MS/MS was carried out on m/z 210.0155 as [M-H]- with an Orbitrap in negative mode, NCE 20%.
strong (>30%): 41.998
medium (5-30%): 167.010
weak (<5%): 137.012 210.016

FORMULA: C7H5N3O5
DIAGNOSTIC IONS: 41.998 = cyanate
CLASS: Benzene and substituted derivatives / Nitrobenzenes
SMILES: NC(=O)c1cc([N+](=O)[O-])cc([N+](=O)[O-])c1
NAME: 3,5-Dinitrobenzamide
